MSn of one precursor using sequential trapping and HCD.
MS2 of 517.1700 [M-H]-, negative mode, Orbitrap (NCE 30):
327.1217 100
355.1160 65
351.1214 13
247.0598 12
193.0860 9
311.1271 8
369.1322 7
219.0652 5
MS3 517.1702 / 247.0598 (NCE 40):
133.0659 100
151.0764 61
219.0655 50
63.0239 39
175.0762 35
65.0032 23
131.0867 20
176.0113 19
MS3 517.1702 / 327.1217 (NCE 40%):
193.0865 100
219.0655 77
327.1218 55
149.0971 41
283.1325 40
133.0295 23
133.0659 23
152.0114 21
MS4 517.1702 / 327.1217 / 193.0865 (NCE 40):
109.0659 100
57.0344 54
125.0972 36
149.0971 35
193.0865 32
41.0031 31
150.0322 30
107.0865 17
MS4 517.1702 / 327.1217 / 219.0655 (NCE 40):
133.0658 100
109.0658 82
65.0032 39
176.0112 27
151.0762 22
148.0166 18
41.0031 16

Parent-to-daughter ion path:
C26H29O11-, minus C13H18O6 gives C13H11O5-
C26H29O11-, minus C7H10O6 gives C19H19O5-, minus C8H6O2 gives C11H13O3-
C26H29O11-, minus C7H10O6 gives C19H19O5-, minus C7H8O gives C12H11O4-
Formula	C26H30O11
Name	Phellamurin
Smiles	C1(O)C(CO)OC(Oc2cc(O)c3c(c2CC=C(C)C)OC(c2ccc(O)cc2)C(O)C3=O)C(O)C1O
